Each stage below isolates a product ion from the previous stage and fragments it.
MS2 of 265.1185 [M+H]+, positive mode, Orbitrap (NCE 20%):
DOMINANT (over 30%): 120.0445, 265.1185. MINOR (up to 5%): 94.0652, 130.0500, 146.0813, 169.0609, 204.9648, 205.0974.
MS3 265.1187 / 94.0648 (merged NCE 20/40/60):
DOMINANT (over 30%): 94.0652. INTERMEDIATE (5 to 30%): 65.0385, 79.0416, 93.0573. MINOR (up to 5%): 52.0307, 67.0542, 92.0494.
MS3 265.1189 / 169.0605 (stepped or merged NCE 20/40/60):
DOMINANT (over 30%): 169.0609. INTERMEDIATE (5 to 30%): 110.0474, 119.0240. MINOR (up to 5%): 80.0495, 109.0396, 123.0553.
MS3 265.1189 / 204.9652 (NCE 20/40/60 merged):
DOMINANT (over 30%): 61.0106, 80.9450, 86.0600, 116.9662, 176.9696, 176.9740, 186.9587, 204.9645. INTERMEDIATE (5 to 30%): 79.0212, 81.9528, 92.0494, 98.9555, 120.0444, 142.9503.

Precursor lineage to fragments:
C13H17N2O4+, minus C7H9NO4 gives C6H8N+
FORMULA: C13H16N2O4
SMILES: O=C(O)CC1COCCN1C(=O)Cc1ccncc1
